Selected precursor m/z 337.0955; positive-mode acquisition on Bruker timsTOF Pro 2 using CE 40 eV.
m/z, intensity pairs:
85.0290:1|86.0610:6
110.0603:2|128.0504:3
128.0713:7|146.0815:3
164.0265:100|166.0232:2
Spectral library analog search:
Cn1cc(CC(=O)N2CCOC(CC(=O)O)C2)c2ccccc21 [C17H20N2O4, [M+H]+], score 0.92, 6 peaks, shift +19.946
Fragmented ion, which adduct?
[M+H]+
Molecular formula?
C16H17ClN2O4
SMILES:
O=C(O)CC1CN(C(=O)Cc2c[nH]c3cc(Cl)ccc23)CCO1
Molecule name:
2-{4-[2-(6-chloro-1H-indol-3-yl)acetyl]morpholin-2-yl}acetic acid
